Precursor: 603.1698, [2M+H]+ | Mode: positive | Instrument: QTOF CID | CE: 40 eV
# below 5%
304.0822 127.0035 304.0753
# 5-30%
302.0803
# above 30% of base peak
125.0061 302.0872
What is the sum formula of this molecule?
C13H19NO3S2
So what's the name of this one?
N-(2-methanesulfonylcyclopentyl)-N,4-dimethylthiophene-3-carboxamide
SMILES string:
Cc1cscc1C(=O)N(C)C1CCCC1S(C)(=O)=O
